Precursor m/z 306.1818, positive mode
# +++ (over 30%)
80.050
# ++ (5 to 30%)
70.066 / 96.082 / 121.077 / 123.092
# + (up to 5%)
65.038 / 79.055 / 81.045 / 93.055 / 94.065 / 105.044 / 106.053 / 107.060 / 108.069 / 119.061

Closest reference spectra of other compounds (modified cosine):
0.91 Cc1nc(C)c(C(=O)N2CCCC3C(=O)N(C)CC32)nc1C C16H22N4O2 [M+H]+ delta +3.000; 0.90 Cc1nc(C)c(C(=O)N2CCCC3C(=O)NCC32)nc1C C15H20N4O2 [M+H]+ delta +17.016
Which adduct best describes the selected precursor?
[M+H]+
Possible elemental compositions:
C16H23N3O3 (+1.9 ppm), C14H25F2N3S (+2.6 ppm), C11H23F4N3O2 (+6.2 ppm), C16H23F4N (-7.0 ppm), C16H26ClF2N (+7.7 ppm); 16 CHNOPSFCl formulas within 10 ppm
Which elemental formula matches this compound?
C16H23N3O3
Main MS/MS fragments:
123.092 C7H11N2+; 121.077 C7H9N2+; 106.053 C6H6N2+; 105.044 C6H5N2+; 96.082 C6H10N+; 80.050 C5H6N+; 79.055 C6H7+; 70.066 C4H8N+
How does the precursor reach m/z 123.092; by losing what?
C9H13NO3
Total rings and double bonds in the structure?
7
Resolved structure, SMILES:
Cc1nc(C)c(C(=O)N2CCCC(CCC(=O)O)C2)nc1C
Instrument:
Bruker timsTOF Pro 2
Energy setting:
60 eV
CCS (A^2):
169.7
